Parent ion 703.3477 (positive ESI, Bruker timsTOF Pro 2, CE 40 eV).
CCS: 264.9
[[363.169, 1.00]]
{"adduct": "[2M+Na]+", "formula": "C20H24N2O3", "fragments": "363.169 C20H24N2NaO3+"}
